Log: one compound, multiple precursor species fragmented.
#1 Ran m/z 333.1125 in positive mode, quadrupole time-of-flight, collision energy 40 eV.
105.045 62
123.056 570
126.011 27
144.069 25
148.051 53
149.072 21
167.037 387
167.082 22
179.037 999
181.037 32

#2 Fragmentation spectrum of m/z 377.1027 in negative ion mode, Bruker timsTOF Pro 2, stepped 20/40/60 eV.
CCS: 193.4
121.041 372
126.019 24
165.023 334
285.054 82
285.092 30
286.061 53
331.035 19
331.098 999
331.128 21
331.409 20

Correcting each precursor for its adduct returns 332.1052 from 333.1125 as [M+H]+; 332.1045 from 377.1027 as [M+HCOO]-.
1. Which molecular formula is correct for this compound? C16H17ClN4O2
2. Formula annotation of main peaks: from the [M+HCOO]- precursor, 331.098 C16H16ClN4O2-; 285.054 C14H10ClN4O-; 165.023 C8H6ClN2-; 121.041 C6H5N2O-
3. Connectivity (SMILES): Cn1c(CNc2ccc(OCCO)nc2)nc2cc(Cl)ccc21
